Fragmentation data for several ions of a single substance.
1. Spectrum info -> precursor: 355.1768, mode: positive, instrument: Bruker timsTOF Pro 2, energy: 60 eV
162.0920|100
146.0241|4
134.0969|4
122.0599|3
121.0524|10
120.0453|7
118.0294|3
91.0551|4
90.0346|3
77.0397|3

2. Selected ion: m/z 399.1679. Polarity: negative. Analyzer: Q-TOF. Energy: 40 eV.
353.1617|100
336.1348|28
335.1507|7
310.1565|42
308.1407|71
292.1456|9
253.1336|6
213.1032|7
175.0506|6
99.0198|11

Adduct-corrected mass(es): 354.1695 from 355.1768 as [M+H]+; 354.1697 from 399.1679 as [M+HCOO]-.
Provide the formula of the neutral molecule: C19H22N4O3
Top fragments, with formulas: from the [M+HCOO]- precursor, 353.1617 C19H21N4O3-, 336.1348 C19H18N3O3-, 310.1565 C18H20N3O2-, 308.1407 C18H18N3O2-, 99.0198 C3H3N2O2-
Best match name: N-{3-[(carbamoylmethyl)carbamoyl]phenyl}-1-cyclopropyl-2,5-dimethyl-1H-pyrrole-3-carboxamide
Predicted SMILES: c1c(NC(=O)c2cc(C)n(C3CC3)c2C)cccc1C(=O)NCC(N)=O
